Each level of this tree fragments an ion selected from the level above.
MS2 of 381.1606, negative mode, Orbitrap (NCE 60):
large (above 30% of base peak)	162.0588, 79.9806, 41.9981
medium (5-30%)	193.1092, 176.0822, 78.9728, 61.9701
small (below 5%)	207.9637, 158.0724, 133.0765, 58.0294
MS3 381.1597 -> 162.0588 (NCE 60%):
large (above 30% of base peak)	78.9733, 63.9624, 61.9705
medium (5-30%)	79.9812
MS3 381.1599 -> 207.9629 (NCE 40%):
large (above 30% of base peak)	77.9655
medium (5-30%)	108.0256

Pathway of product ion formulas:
C17H25N4O4S- -(C11H13N3O2)-> C6H12NO2S-
- Adduct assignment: [M-H]-
- Formula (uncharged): C17H26N4O4S
- Connectivity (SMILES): CC(=O)NCC1CCn2ncc(C(=O)NS(=O)(=O)C3CCCCC3)c2C1
